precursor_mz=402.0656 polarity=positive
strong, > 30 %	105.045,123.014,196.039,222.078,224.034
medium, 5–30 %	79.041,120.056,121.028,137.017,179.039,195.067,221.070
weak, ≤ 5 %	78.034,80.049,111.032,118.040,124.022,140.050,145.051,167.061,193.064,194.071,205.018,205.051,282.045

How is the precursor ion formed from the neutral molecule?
[M+H]+
Exact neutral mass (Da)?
401.0583
Formula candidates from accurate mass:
C20H11N5O3S (+0.2 ppm), C15H18Cl2N5O2P (+2.0 ppm), C15H12ClN9OS (+2.3 ppm); 100 CHNOPSFCl formulas within 5 ppm
Formula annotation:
C20H11N5O3S
Exercise: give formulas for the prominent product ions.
224.034 C13H6NO3+, 196.039 C12H6NO2+, 179.039 C7H7N4S+, 105.045 C6H5N2+, 79.041 C5H5N+
Top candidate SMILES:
N=C1C(=Cc2coc3ccccc3c2=O)C(=O)N=C2SC(c3ccncc3)=NN12
MS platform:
Orbitrap ID-X
CE:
NCE 60
